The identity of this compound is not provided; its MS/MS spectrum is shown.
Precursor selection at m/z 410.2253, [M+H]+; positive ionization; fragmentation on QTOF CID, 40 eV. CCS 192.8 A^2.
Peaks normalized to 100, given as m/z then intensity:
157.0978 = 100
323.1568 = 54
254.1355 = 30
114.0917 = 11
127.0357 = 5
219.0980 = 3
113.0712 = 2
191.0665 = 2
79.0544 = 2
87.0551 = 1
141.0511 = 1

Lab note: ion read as [M+H]+, so M = 410.2253 - 1.0073 = 409.2180 Da.
64 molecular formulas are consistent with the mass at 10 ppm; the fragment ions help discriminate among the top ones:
C16H35N5O3S2 -0.3 ppm, 100%
C21H29F2N3O3 +0.8 ppm, 100%
C16H27N9O4 -1.4 ppm, 100%
C15H31N5O8 +1.9 ppm, 100%
Fragment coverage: C21H29F2N3O3 equals C16H27N9O4. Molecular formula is C21H29F2N3O3 (+0.8 ppm, RDBE 8).
Fragment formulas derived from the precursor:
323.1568 C17H21F2N2O2+, loss of morpholine (C4H9NO)
254.1355 C14H18F2NO+, loss of C7H12N2O2
157.0978 C7H13N2O2+, loss of C14H17F2NO
127.0357 C7H5F2+, loss of C14H25N3O3
114.0917 C6H12NO+, loss of C15H18F2N2O2
Substructure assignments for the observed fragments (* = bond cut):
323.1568 *CCNC(=O)N1C2CCC1CC(O)(Cc1ccc(F)cc1F)C2
254.1355 *N1C2CCC1CC(O)(Cc1ccc(F)cc1F)C2
157.0978 *C(=O)NCCN1CCOCC1
127.0357 *Cc1ccc(F)cc1F
Structure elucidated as c1(CC2(O)CC3CCC(C2)N3C(=O)NCCN2CCOCC2)ccc(F)cc1F; its formula is C21H29F2N3O3.
